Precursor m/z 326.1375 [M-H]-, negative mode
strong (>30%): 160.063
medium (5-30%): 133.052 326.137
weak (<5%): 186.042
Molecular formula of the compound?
C15H17N7O2
Precursor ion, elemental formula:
C15H16N7O2-
Fragment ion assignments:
160.063 C7H6N5-, 133.052 C6H5N4-
Proposed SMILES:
Cc1noc(C)c1C(C)NC(=O)Nc1cnn(-c2ncccn2)c1
Which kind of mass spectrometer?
Bruker timsTOF Pro 2
Collision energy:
20/40/60 eV combined
Collision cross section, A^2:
186.0
